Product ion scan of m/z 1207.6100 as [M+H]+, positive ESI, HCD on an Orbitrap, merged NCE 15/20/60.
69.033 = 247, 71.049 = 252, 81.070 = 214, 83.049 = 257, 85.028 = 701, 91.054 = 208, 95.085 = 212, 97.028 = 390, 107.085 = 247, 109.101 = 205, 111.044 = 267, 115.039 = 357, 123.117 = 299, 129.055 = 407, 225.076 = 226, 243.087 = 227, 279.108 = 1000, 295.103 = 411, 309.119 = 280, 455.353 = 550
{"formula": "C58H94O26", "class": "Lipids and lipid-like molecules > Prenol lipids > Triterpenoids", "np_class": "Terpenoids / Triterpenoids", "smiles": "CC(C)=CC1CC(C)(O)C2C3CCC4C5(C)CCC(OC6OCC(O)C(OC7OC(COC8OC(CO)C(O)C(O)C8O)C(O)C(O)C7OC7OCC(O)C(O)C7O)C6OC6OC(C)C(O)C(O)C6O)C(C)(C)C5CCC4(C)C34COC2(C4)O1", "name": "Jujuboside A", "main_genus": "Ziziphus"}
